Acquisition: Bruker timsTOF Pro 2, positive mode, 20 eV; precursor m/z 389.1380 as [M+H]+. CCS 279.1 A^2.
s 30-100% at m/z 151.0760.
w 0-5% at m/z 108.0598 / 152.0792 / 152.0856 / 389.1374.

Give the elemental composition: C19H21ClN4O3. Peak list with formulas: 151.0760 C9H11O2+. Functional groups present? amide; methoxy; benzene ring; pyrazole; aryl chloride. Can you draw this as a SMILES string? COc1ccc(Cn2ncc(C)c2NC(=O)c2cc(Cl)cn2C)cc1OC.
